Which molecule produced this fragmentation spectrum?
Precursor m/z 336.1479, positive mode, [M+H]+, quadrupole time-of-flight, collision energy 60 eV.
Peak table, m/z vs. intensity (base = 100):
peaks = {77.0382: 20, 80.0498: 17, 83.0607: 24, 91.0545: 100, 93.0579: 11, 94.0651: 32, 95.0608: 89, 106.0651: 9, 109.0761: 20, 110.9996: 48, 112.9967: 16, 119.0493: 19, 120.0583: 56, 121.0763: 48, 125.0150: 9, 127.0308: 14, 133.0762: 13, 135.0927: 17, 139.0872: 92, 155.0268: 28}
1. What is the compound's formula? C17H22ClN3O2
2. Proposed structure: Cn1cc(C2CN(CCOc3cccc(Cl)c3)CC2CO)cn1
